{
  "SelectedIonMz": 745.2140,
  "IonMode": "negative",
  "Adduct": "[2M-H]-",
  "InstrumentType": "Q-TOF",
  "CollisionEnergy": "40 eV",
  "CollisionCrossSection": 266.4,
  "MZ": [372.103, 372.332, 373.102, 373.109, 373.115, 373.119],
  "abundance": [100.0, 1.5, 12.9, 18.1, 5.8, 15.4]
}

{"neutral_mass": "373.1096", "formula": "C18H19N3O4S", "precursor_ion": "C36H37N6O8S2-"}
